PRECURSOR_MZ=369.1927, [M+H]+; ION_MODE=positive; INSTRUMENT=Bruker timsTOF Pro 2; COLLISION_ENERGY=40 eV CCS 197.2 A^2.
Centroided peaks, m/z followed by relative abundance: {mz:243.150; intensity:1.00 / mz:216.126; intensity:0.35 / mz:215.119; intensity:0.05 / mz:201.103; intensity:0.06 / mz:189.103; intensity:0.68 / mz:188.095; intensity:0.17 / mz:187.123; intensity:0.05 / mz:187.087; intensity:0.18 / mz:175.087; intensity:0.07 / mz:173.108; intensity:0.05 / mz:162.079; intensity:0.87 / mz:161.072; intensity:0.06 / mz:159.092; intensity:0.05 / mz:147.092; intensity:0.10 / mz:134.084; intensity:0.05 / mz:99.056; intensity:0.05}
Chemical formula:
C20H24N4O3
Resolved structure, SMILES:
Cc1cc(NC(=O)C(C)Nc2ccc3c(c2)CCC(=O)N3CC2CC2)no1
